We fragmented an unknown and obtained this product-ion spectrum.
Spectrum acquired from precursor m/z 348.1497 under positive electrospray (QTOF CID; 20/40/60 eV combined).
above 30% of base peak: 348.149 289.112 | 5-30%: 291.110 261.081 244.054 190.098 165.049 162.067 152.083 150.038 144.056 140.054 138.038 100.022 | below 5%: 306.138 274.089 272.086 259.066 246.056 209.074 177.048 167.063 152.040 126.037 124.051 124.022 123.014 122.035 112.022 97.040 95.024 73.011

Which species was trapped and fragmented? [M+H]+
Best-matching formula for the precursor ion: C16H22N5O2S+
Assigned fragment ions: 289.112 C14H17N4OS+, 261.081 C12H13N4OS+, 190.098 C10H12N3O+, 165.049 C8H9N2S+, 162.067 C8H8N3O+, 152.083 C7H10N3O+, 150.038 C8H8NS+, 100.022 C4H6NS+
What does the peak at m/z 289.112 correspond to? C14H17N4OS+
Going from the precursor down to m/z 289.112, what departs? C2H5NO
Formula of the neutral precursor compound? C16H21N5O2S
Substructures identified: amide, aniline nitrogen, pyrrolidine, thiazole
Proposed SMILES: CCn1ccnc(N2CCC(NC(C)=O)(c3nc(C)cs3)C2)c1=O
Known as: N-[1-(4-ethyl-3-oxo-3,4-dihydropyrazin-2-yl)-3-(4-methyl-1,3-thiazol-2-yl)pyrrolidin-3-yl]acetamide
